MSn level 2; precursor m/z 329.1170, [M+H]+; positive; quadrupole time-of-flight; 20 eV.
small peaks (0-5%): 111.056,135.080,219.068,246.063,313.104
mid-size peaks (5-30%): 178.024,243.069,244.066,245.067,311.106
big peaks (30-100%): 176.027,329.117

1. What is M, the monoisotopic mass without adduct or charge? 328.1091
2. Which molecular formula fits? C17H17ClN4O
3. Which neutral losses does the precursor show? H2O (water) to 311.106
4. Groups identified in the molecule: alcohol, secondary amine, benzene ring, pyridine, pyrazole, aryl chloride
5. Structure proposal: OC1CC(NCc2ccc(Cl)c3cccnc23)C1n1cccn1
